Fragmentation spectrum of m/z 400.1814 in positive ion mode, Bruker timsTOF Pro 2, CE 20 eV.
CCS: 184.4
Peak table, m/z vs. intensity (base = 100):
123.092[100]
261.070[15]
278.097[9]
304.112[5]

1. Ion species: [M+H]+
2. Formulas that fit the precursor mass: C21H31Cl2NO2 (+2.4 ppm), C20H25N5O2S (+3.1 ppm), C16H25N5O7 (-3.2 ppm), C16H34ClN3O2S2 (-10.0 ppm); 94 CHNOPSFCl formulas within 10 ppm
3. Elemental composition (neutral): C20H25N5O2S
4. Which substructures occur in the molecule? amide; thiophene; pyrazole; pyrimidine
5. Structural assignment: Cc1nn(C)cc1C(C)NC(=O)CCn1cnc2sc3c(c2c1=O)CCCC3
